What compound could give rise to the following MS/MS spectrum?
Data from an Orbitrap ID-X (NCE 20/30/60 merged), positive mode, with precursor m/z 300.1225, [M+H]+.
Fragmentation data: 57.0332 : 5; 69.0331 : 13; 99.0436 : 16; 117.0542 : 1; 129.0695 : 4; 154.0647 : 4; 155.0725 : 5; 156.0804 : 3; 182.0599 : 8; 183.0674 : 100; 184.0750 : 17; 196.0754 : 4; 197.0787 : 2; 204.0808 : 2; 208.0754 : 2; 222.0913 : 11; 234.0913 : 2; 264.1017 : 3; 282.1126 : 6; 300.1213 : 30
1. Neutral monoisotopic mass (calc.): 299.1158
2. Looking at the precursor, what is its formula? C17H18NO4+
3. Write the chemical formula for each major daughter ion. 184.0750 C12H10NO+; 183.0674 C12H9NO+; 99.0436 C5H7O2+
4. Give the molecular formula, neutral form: C17H17NO4
5. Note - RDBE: 10
6. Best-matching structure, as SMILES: C1(O)COCC(N2c3ccccc3Oc3ccccc32)C1O
